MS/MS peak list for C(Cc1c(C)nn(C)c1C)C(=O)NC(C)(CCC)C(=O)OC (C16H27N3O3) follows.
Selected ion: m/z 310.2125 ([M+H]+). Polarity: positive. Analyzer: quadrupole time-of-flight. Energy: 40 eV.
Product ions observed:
s, > 30 %: 123.0927 [C7H11N2+]
m, 5–30 %: 86.0967 [C5H12N+] 165.1032 [C9H13N2O+]
w, ≤ 5 %: 111.0925 [C6H11N2+]
CCS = 172.6
